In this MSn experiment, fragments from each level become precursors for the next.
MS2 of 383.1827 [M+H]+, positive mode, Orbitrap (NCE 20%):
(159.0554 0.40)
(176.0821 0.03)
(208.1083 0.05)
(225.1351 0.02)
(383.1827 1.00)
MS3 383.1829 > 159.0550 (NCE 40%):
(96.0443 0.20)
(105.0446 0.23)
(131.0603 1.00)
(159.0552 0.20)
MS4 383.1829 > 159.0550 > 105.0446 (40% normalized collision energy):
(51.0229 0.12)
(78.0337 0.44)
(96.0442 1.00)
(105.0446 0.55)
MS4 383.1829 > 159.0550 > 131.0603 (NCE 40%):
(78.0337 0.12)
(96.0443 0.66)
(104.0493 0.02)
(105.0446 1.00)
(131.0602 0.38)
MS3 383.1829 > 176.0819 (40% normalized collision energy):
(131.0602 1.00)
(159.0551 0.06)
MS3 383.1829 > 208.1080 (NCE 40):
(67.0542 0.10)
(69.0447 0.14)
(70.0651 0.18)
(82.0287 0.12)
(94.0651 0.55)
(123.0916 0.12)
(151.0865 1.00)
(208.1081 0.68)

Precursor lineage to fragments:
C19H23N6O3+ -(C10H16N4O2)-> C9H7N2O+ -(C3H2O)-> C6H5N2+
C19H23N6O3+ -(C10H16N4O2)-> C9H7N2O+ -(CO)-> C8H7N2+
C19H23N6O3+ -(C10H13N3O2)-> C9H10N3O+
C19H23N6O3+ -(C9H9N3O)-> C10H14N3O2+
Q: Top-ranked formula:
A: C19H22N6O3
Q: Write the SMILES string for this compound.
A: Cn1c(N2CCC(NC(=O)Cc3cn4ccccc4n3)C2)cc(=O)n(C)c1=O
